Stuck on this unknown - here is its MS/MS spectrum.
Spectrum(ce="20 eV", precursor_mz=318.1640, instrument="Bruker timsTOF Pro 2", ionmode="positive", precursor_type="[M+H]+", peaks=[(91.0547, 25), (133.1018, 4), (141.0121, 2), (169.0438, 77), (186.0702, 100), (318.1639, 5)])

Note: [M+H]+ assumed; M = 318.1640 - 1.0073 = 317.1567 Da.
30 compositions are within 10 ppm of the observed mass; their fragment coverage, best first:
C17H23N3OS +1.7 ppm, 100%
C14H24FN3O2S -1.9 ppm, 100%
C16H25ClFNO2 +3.0 ppm, 100%
C15H25FNO3P +3.5 ppm, 100%
C14H27N3OS2 -8.9 ppm, 100%
Equally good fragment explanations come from C17H23N3OS and C14H27N3OS2. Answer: C17H23N3OS, with +1.7 ppm error and RDBE 8.
Diagnostic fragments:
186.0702 C7H12N3OS+, loss of C10H12
169.0438 C7H9N2OS+, loss of C10H15N
133.1018 C10H13+, loss of C7H11N3OS
91.0547 C7H7+, loss of C10H17N3OS; benzyl/tropylium
Interpreted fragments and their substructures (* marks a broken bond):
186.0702 *N(CC)C(=O)c1csc(CN)n1
169.0438 *Cc1nc(C(=O)N(*)CC)cs1
133.1018 *C(CC)Cc1ccccc1
91.0547 *Cc1ccccc1
Conclusion: 2-(aminomethyl)-N-ethyl-N-(1-phenylbutan-2-yl)-1,3-thiazole-4-carboxamide, C17H23N3OS, CCC(Cc1ccccc1)N(CC)C(=O)c1csc(CN)n1.
